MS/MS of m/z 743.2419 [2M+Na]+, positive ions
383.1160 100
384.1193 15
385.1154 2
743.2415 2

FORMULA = C17H20N4O3S
PRECURSOR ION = C34H40N8NaO6S2+
INSTRUMENT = Bruker timsTOF Pro 2
COLLISION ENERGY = 20 eV
CCS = 270.3
